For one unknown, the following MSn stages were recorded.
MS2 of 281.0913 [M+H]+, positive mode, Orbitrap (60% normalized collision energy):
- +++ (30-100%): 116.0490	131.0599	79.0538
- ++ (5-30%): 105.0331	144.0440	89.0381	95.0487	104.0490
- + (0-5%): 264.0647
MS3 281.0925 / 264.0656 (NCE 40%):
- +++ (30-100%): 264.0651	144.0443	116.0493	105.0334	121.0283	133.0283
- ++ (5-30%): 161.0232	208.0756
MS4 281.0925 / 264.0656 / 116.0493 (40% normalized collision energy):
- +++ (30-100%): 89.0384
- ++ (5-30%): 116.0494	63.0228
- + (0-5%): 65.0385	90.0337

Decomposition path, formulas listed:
C16H13N2O3+, minus H3N gives C16H10NO3+, minus C8H4O3 gives C8H6N+
FORMULA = C16H12N2O3
SMILES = NC(=O)c1nc(-c2ccccc2)oc1Oc1ccccc1
